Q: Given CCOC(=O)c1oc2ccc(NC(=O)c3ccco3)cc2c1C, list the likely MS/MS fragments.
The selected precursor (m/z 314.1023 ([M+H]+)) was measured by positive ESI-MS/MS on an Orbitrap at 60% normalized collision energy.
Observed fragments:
(91.0538, 2), (95.0123, 100), (129.0694, 3), (144.0440, 3), (146.0596, 8), (156.0804, 5), (188.0704, 2), (190.0497, 20), (218.0814, 5)
